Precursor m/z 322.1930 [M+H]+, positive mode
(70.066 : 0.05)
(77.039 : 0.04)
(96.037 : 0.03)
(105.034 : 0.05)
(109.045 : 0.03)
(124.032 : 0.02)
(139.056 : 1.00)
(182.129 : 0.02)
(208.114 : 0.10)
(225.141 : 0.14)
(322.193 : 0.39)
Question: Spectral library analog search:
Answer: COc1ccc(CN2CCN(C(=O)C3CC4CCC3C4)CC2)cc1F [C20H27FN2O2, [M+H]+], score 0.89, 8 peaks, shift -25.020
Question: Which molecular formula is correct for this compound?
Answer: C17H24FN3O2
Question: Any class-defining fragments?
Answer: 109.045 = fluorobenzyl; 77.039 = phenyl; 70.066 = pyrrolinium (proline/pyrrolidine immonium)
Question: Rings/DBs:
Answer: 7
Question: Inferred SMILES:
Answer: c1(OC)ccc(CN2CCN(C(=O)C3CCCN3)CC2)cc1F
Question: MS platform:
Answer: Bruker timsTOF Pro 2
Question: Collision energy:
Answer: stepped 20/40/60 eV
Question: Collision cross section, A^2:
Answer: 182.9
